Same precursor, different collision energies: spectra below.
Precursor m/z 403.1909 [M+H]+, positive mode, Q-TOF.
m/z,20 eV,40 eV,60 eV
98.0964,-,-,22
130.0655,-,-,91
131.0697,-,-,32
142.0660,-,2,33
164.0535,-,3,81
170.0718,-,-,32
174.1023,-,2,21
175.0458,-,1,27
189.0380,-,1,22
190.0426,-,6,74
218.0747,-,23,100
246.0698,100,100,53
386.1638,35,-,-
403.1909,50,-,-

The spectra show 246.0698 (C12H12N3OS+) as the strongest signal at low energy, with 218.0747 (C11H12N3S+) taking its place at high energy.
1. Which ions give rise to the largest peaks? 386.1638 C19H24N5O2S+, 246.0698 C12H12N3OS+, 218.0747 C11H12N3S+, 190.0426 C9H8N3S+, 174.1023 C10H12N3+, 170.0718 C10H8N3+, 98.0964 C6H12N+
2. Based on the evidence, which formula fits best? C19H26N6O2S
3. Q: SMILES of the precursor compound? C1CCN(C(=O)CSc2nncn2-c2ccccc2CC)CC1CNC(N)=O
